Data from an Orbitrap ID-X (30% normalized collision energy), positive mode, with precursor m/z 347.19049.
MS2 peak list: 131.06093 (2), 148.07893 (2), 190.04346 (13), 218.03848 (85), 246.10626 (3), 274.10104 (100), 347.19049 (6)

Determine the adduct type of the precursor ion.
[M+H]+
Elemental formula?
C18H26N4OS
Structure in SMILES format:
CCCCNc1nc(SCC(=O)NC(C)CC)nc2ccccc12
